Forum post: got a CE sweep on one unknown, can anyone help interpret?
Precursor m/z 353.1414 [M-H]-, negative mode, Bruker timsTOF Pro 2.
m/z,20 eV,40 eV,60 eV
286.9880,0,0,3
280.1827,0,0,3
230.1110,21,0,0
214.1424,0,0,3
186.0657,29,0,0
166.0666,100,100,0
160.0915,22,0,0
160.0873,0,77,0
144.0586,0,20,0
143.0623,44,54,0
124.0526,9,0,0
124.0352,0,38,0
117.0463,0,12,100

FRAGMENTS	186.0657 C10H8N3O-, 160.0873 C9H10N3-, 117.0463 C7H5N2-
FORMULA	C19H19FN4O2
SMILES	CC(NC(=O)N1CCOc2cccc(F)c2C1)c1nc2ccccc2[nH]1
NAME	N-[(1S)-1-(1H-1,3-benzodiazol-2-yl)ethyl]-6-fluoro-2,3,4,5-tetrahydro-1,4-benzoxazepine-4-carboxamide
